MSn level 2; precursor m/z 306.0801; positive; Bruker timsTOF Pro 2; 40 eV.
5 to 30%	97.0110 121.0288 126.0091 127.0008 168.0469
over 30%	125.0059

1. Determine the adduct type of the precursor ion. [M+H]+
2. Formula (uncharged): C15H15NO4S
3. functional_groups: carboxylic acid, amide, benzene ring, thiophene
4. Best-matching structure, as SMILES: Cc1cscc1C(=O)NCCOc1ccc(C(=O)O)cc1
